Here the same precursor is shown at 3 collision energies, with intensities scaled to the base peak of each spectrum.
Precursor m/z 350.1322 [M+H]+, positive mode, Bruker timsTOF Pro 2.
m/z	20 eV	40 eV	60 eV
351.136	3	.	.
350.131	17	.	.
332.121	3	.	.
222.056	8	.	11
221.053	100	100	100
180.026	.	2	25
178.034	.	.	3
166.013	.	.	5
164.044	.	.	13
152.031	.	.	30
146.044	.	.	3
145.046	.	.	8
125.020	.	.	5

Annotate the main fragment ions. 221.053 C11H7F2N2O+. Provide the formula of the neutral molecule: C17H17F2N3O3. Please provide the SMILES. Cn1cc(C(=O)N2CCCC(C(=O)O)C2)c(-c2ccc(F)cc2F)n1.
